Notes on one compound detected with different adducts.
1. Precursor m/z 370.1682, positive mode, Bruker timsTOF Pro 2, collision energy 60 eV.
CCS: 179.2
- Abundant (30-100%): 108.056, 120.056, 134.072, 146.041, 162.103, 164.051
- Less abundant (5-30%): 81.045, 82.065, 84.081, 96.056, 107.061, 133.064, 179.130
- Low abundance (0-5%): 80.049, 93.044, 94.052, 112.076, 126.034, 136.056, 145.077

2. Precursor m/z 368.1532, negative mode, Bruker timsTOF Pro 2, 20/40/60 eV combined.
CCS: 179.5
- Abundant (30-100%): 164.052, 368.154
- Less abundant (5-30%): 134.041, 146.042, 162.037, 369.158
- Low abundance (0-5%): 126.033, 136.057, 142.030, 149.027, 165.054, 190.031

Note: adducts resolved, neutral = 369.1609 from 370.1682 as [M+H]+; 369.1605 from 368.1532 as [M-H]-.
1. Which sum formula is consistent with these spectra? C19H20FN5O2
2. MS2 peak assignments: from the [M-H]- precursor, 164.052 C9H7FNO-; 162.037 C9H5FNO-; 146.042 C9H5FN-; 136.057 C8H7FN-; 134.041 C8H5FN-
3. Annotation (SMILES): c12ccc(F)cc1NC(=O)CC2C(=O)NC1CCCN(c2cccnn2)C1
